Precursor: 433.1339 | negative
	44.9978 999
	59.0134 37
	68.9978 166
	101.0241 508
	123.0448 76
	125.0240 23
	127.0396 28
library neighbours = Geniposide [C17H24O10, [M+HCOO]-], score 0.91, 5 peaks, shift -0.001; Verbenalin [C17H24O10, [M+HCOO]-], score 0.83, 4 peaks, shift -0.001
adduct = [M+HCOO]-
formula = C17H24O10
fragments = 123.0448 C7H7O2-; 101.0241 C4H5O3-; 68.9978 C3HO2-; 59.0134 C2H3O2-; 44.9978 CHO2-
class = Lipids and lipid-like molecules > Prenol lipids > Terpene glycosides
np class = Terpenoids > Monoterpenoids
groups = ester; ketone; alcohol; methoxy; glycoside
smiles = C1(O)C(OC2OC=C(C(=O)OC)C3CC(=O)C(C)C23)OC(CO)C(O)C1O
name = 7-Ketologanin
reported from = Lonicera caerulea, Lonicera tatarica
instrument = Orbitrap ID-X
collision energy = 60% (normalized)
